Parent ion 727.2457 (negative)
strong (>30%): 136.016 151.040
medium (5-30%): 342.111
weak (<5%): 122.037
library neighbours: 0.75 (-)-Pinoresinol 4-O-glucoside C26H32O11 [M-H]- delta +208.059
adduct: [M+HCOO]-
formula: C32H42O16
class: Lignan glycosides
np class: Shikimates and Phenylpropanoids > Lignans
groups: alcohol, methoxy, glycoside, benzene ring
smiles: COc1cc(C2OCC3C(c4ccc(OC5OC(CO)C(O)C(O)C5O)c(OC)c4)OCC23)ccc1OC1OC(CO)C(O)C(O)C1O
name: Pinoresinol diglucoside
reported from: Eucommia ulmoides, Sedum sarmentosum, Eleutherococcus senticosus
instrument: Orbitrap ID-X
collision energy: NCE 60
